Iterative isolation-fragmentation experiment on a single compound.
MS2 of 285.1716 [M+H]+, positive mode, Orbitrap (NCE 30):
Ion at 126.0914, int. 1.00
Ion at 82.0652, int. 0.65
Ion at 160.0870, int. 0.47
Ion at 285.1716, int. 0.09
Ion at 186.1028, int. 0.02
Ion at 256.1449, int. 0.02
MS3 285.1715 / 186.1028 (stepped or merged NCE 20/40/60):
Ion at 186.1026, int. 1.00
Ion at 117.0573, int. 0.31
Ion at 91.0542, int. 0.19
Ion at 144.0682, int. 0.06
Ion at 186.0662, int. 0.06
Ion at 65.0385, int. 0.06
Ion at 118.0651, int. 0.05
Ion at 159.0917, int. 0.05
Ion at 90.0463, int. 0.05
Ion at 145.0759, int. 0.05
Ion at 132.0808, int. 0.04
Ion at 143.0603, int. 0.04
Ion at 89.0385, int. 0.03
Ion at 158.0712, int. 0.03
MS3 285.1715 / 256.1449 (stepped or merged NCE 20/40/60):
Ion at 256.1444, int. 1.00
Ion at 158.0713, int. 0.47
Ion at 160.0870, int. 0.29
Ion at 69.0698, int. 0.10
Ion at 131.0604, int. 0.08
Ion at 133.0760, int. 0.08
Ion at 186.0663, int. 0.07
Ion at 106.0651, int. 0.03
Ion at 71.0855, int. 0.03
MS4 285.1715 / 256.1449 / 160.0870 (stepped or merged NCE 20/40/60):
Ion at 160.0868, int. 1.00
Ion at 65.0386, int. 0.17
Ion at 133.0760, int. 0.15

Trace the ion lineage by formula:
C16H21N4O+, minus C5H9NO gives C11H12N3+
C16H21N4O+, minus CH3N gives C15H18N3O+, minus C6H8O gives C9H10N3+
FORMULA: C16H20N4O
SMILES: O=C(CCC1CCNC1)Nc1ccc(-n2cccn2)cc1
